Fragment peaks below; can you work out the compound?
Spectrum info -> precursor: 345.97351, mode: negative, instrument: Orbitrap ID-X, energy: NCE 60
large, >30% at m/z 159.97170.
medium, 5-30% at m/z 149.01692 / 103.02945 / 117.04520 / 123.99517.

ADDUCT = [M+Cl]-
FORMULA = C13H11Cl2N3S
SMILES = c1c(Cl)ccc(NC(=S)NCc2ccncc2)c1Cl
